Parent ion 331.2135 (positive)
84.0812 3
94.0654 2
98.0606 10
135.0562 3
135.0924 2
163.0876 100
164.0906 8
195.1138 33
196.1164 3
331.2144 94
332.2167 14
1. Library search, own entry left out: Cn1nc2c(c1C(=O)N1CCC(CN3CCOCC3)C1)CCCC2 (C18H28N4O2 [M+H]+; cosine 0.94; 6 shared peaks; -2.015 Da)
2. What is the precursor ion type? [M+H]+
3. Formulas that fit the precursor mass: C18H26N4O2 (+2.0 ppm), C15H30ClF3N2 (+3.8 ppm), C11H23FN10O (+6.6 ppm), C13H24F2N8 (-9.0 ppm), C15H27F5N2 (-9.7 ppm); 19 CHNOPSFCl formulas within 10 ppm
4. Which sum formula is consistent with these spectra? C18H26N4O2
5. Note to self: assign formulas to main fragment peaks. 195.1138 C10H15N2O2+; 163.0876 C9H11N2O+; 135.0562 C7H7N2O+; 98.0606 C5H8NO+
6. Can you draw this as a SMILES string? Cn1nc2c(c1C(=O)N1CCC(C(=O)N3CCCC3)C1)CCCC2
7. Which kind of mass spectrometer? Bruker timsTOF Pro 2
8. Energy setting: stepped 20/40/60 eV
9. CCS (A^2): 181.4
